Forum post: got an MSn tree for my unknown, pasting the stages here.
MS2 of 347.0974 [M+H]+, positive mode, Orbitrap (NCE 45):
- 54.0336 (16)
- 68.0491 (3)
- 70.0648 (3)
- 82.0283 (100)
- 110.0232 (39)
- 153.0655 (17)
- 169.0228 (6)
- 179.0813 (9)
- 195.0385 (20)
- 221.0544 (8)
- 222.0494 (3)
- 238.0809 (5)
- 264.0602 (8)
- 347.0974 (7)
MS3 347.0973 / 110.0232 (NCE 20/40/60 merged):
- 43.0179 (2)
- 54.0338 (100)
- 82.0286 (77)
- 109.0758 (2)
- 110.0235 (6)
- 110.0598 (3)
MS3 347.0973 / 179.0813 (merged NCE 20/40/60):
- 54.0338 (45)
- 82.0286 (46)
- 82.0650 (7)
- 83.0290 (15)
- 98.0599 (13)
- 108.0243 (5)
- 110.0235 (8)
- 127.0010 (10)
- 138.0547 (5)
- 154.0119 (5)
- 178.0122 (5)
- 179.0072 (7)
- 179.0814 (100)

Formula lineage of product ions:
C16H16FN4O2S+, minus C11H12FN3S gives C5H4NO2+
C16H16FN4O2S+, minus C7H5FN2S gives C9H11N2O2+
1. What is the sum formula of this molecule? C16H15FN4O2S
2. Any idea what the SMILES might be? N1(C(=O)c2cc(C)on2)CCN(c2nc3ccc(F)cc3s2)CC1
